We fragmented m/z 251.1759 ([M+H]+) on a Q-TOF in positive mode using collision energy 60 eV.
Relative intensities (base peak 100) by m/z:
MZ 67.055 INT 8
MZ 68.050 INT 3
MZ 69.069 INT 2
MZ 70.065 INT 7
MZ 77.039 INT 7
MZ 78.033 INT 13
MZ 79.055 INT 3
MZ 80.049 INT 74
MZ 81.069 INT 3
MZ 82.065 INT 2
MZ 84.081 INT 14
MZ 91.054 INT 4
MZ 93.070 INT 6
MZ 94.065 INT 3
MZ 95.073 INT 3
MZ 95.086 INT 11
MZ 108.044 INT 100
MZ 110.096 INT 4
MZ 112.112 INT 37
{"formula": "C14H22N2O2", "groups": "amide; methoxy", "smiles": "COCC1CCCCN(C(=O)c2[nH]ccc2C)C1"}
